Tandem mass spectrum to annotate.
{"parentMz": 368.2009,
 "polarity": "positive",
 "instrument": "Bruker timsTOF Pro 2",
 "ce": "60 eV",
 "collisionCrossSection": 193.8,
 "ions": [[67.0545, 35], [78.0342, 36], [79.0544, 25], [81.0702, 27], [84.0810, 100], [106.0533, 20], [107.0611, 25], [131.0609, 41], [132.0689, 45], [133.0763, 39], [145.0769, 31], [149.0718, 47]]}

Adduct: [M+H]+
What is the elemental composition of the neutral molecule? C18H29N3O3S
Molecular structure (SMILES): CC(C)C(O)C1(CNc2ccc(S(=O)(=O)N3CCCCC3)cn2)CC1
Which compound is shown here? 2-methyl-1-[1-({[5-(piperidine-1-sulfonyl)pyridin-2-yl]amino}methyl)cyclopropyl]propan-1-ol
